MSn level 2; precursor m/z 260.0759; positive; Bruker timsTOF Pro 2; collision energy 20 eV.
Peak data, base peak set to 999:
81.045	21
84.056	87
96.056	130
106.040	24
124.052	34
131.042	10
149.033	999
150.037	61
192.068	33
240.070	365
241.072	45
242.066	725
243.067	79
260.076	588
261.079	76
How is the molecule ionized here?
[M+H]+
Which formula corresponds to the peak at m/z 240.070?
C9H8F2N5O+
So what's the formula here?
C9H8F3N5O
What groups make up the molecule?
amide, pyrazole, trifluoromethyl
Structural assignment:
O=C(Cn1ccc(C(F)(F)F)n1)Nc1cn[nH]c1
